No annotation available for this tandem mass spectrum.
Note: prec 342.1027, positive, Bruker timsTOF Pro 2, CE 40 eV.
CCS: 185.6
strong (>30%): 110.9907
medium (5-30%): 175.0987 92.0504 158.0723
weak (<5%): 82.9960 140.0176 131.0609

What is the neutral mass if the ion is [M+H]+? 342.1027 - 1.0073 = 341.0954 Da.
Taking C16H15N5O2S from the 81 candidates at 10 ppm (+2.3 ppm error, RDBE 12).
Consistent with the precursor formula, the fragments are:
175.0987 C9H11N4+, loss of C7H5NO2S
158.0723 C9H8N3+, loss of C7H8N2O2S
110.9907 C5H3OS+, loss of C11H13N5O
92.0504 C6H6N+, loss of C10H10N4O2S
82.9960 C4H3S+, loss of C12H13N5O2
We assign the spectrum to N-{1-[(pyridin-2-yl)methyl]-1H-pyrazol-4-yl}-2-[(thiophen-3-yl)formamido]acetamide, formula C16H15N5O2S, SMILES O=C(CNC(=O)c1ccsc1)Nc1cnn(Cc2ccccn2)c1.
